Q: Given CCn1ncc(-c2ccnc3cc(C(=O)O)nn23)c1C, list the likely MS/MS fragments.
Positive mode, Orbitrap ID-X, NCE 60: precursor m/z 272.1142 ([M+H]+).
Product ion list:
mz = 42.034,78.033,105.044,106.040,107.060,117.044,119.060,132.055,135.091,143.060,144.056,156.055,158.059,171.066,183.067,198.077
norm. int. = 39,19,69,29,34,16,14,86,17,19,28,54,40,100,24,57
assignment = -,C5H4N+,-,-,C6H7N2+,-,-,-,-,-,-,-,-,-,C10H7N4+,C10H8N5+
